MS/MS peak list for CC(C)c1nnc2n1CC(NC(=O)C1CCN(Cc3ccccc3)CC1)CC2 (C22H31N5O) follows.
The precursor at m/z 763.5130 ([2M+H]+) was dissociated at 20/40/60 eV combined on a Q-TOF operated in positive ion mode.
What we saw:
382.261: I = 1.00 "C22H32N5O+"; 202.123: I = 0.10 "C13H16NO+"; 91.054: I = 0.04 "C7H7+"
